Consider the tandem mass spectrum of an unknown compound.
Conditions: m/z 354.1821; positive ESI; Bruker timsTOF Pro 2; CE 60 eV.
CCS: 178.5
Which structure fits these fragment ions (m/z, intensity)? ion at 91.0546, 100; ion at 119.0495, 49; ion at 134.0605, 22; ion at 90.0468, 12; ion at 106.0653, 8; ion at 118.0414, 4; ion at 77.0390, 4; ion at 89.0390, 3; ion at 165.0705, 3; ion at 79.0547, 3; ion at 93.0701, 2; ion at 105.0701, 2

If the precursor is [M+H]+, then M = 354.1821 - 1.0073 = 353.1748 Da.
45 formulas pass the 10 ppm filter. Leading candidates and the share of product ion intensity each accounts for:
C13H23N9OS +0.6 ppm, 99%
C17H24FN3O4 -0.7 ppm, 99%
C18H28NO4P -2.2 ppm, 99%
C20H23N3O3 +2.5 ppm, 100%
C19H28ClNO3 -2.7 ppm, 99%
Fragment-based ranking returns C20H23N3O3; error = +2.5 ppm, RDBE = 11.
MS2 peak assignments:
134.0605 C8H8NO+, loss of C12H16N2O2
119.0495 C8H7O+, loss of C12H17N3O2
106.0653 C7H8N+, loss of C13H16N2O3
91.0546 C7H7+, loss of C13H17N3O3; benzyl/tropylium
90.0468 C7H6+, loss of C13H18N3O3
89.0390 C7H5+, loss of C13H19N3O3
77.0390 C6H5+, loss of C14H19N3O3; phenyl
Compound: CN(C(=O)c1cccc(COc2ccccc2C(N)=O)c1)C1CCNC1; Formula: C20H23N3O3
